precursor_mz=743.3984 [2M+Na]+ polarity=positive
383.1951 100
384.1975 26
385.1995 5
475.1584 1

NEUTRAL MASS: 360.2049
FORMULA: C20H28N2O4
INSTRUMENT: Bruker timsTOF Pro 2
COLLISION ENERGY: 20/40/60 eV combined
CCS: 276.2
